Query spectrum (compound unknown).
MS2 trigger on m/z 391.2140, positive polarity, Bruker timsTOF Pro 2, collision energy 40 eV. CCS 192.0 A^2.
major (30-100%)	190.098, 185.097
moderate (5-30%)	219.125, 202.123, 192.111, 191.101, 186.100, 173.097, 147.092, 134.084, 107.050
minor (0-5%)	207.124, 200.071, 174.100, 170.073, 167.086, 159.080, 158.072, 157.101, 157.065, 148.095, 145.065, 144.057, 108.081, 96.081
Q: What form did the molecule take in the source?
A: [M+H]+
Q: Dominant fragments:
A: 219.125 C11H15N4O+; 202.123 C13H16NO+; 190.098 C10H12N3O+; 185.097 C13H13O+; 173.097 C12H13O+; 147.092 C9H11N2+; 134.084 C8H10N2+; 107.050 C7H7O+
Q: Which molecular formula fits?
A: C23H26N4O2
Q: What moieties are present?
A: urea, benzene ring, piperidine, pyrimidine
Q: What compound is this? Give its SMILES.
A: O=C(NCCc1cnc(C2CC2)nc1)N1CCC2(C=Cc3ccccc3O2)CC1
